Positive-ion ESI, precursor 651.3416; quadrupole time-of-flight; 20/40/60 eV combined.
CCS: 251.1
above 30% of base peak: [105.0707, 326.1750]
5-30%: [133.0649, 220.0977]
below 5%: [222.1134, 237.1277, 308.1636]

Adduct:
[2M+H]+
Which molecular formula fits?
C20H23NO3
What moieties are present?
amide, alcohol, benzene ring
Predicted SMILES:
Cc1ccc(CN(CCO)C(=O)C2OCCc3ccccc32)cc1
